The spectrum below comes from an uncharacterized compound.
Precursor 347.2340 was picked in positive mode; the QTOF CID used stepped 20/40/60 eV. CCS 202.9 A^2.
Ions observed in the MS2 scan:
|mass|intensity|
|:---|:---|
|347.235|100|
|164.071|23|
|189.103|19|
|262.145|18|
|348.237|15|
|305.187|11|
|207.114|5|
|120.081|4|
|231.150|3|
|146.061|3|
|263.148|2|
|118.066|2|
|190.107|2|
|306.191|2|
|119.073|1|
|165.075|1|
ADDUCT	[M+H]+
FORMULA	C20H30N2O3
SMILES	CC(C)N1CCN(c2ccc(C(=O)OCC3CCCCO3)cc2)CC1
